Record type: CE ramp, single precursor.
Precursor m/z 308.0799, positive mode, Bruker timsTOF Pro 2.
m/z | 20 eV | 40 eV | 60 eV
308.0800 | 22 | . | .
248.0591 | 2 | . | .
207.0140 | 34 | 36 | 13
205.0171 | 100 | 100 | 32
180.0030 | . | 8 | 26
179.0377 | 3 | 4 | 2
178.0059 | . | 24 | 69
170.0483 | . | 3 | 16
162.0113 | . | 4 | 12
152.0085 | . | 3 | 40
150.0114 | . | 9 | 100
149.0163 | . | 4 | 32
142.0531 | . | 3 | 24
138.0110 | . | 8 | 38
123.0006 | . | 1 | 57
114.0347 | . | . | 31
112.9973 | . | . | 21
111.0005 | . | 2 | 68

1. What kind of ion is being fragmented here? [M+H]+
2. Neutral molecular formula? C14H14ClN3O3
3. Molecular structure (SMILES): COC(=O)C(C)NC(=O)c1c[nH]nc1-c1ccccc1Cl
